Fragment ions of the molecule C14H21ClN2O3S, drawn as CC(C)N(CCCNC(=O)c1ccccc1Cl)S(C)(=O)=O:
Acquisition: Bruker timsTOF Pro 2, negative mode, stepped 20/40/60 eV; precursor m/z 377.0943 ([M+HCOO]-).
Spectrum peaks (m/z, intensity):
[
136.043 [9] = C4H10NO2S-
253.111 [37] = C13H18ClN2O-
331.090 [100] = C14H20ClN2O3S-
]
Collision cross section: 185.1
